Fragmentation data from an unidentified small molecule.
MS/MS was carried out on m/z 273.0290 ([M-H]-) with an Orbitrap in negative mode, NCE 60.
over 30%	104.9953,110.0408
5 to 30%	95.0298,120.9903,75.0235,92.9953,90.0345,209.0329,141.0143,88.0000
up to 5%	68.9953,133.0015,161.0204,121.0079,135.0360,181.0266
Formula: C11H6F4N2O2. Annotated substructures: carboxylic acid, benzene ring, pyrazole, trifluoromethyl, aryl fluoride. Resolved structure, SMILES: O=C(O)c1cnn(-c2ccccc2F)c1C(F)(F)F. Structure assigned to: 1-(2-fluorophenyl)-5-(trifluoromethyl)-1H-pyrazole-4-carboxylic acid.
